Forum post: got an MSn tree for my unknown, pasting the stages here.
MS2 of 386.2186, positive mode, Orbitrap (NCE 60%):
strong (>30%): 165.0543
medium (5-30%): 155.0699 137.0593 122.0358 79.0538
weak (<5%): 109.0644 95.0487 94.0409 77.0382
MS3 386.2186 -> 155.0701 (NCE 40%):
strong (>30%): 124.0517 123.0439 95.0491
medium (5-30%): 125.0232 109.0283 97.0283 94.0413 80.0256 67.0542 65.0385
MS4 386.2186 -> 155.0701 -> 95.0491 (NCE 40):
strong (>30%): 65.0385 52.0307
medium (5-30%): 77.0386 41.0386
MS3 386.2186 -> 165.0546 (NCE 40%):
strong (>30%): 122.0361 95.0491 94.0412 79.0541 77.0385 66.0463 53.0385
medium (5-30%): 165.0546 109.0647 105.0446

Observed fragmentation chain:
C20H28N5O3+ -(C11H19N5)-> C9H9O3+
{"adduct": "[M+H]+", "formula": "C20H27N5O3", "smiles": "CCNc1cc(C)nc(N2CCN(C(=O)c3ccc(OC)c(OC)c3)CC2)n1"}
